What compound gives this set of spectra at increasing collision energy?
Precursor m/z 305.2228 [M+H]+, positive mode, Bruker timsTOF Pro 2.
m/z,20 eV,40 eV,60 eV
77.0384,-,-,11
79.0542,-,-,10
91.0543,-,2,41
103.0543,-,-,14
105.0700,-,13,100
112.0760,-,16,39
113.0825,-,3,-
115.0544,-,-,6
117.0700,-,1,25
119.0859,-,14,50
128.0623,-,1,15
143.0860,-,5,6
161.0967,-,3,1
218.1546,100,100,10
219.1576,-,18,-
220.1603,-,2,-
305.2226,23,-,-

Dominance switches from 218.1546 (C14H20NO+) to 105.0700 (C8H9+) across the collision energy range.
{"fragments": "218.1546 C14H20NO+, 128.0623 C10H8+, 119.0859 C9H11+, 117.0700 C9H9+, 112.0760 C6H10NO+, 105.0700 C8H9+, 103.0543 C8H7+, 91.0543 C7H7+", "formula": "C18H28N2O2", "name": "N-methyl-4-(4-methylphenyl)-N-[2-(morpholin-4-yl)ethyl]butanamide", "smiles": "C(CN(C)C(=O)CCCc1ccc(C)cc1)N1CCOCC1"}
